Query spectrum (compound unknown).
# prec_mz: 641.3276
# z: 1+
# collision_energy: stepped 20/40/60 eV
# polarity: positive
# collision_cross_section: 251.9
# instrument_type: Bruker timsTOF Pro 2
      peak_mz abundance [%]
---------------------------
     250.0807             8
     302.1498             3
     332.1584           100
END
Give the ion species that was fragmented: [2M+Na]+
Neutral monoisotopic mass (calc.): 309.1689
Which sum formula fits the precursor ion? C30H46N6NaO8+
Assign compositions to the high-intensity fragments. 332.1584 C15H23N3NaO4+; 250.0807 C9H13N3NaO4+
Peak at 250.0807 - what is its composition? C9H13N3NaO4+
Give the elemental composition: C15H23N3O4
How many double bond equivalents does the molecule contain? 6
Functional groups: amide; alcohol; pyrazole
Annotation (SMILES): Cc1c(NC(=O)C2(O)COC2)c(=O)n(C2CCCCC2)n1C
